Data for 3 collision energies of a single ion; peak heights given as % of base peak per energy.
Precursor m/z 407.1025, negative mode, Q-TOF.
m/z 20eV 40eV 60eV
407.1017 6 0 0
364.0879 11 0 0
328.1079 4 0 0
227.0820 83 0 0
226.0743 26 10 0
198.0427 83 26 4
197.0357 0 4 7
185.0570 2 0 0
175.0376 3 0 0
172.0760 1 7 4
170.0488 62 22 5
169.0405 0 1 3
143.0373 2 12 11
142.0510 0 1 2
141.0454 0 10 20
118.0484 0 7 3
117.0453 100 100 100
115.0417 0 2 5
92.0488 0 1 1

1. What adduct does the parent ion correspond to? [M-H]-
2. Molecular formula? C20H17ClN6O2
3. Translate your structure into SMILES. CCc1onc(-c2ccccc2Cl)c1C(=O)NCc1nnnn1-c1ccccc1
